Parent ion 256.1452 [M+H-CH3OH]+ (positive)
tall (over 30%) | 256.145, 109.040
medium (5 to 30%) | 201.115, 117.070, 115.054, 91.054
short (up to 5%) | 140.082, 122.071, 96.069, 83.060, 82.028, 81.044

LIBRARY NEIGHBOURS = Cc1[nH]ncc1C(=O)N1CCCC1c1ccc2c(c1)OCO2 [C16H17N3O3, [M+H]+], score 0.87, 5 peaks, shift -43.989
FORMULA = C16H21N3O2
PRECURSOR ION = C15H18N3O+
FRAGMENTS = 122.071 C6H8N3+; 117.070 C9H9+; 115.054 C9H7+; 109.040 C5H5N2O+; 91.054 C7H7+
DIAGNOSTIC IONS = 91.054 = benzyl/tropylium
SMILES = COCC(Cc1ccccc1)N(C)C(=O)c1cnn(C)c1
NAME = N-(1-methoxy-3-phenylpropan-2-yl)-N,1-dimethyl-1H-pyrazole-4-carboxamide
INSTRUMENT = Bruker timsTOF Pro 2
COLLISION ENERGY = 20/40/60 eV combined
CCS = 155.3
